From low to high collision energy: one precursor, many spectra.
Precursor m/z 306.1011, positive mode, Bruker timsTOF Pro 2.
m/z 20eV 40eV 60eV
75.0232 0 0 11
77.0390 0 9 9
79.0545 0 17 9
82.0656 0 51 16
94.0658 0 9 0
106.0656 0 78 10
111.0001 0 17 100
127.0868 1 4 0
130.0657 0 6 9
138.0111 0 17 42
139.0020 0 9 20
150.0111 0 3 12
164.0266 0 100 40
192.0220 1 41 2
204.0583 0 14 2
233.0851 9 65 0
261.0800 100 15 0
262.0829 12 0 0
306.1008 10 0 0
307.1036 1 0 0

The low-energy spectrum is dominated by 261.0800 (C14H14ClN2O+), the high-energy spectrum by 111.0001 (C6H4Cl+).
Adduct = [M+H]+
Fragments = 261.0800 C14H14ClN2O+, 233.0851 C13H14ClN2+, 192.0220 C10H7ClNO+, 164.0266 C9H7ClN+, 150.0111 C8H5ClN+, 111.0001 C6H4Cl+, 82.0656 C5H8N+, 79.0545 C6H7+
Formula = C15H16ClN3O2
Smiles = NC(=O)C1CCCN1Cc1cc(-c2ccc(Cl)cc2)no1
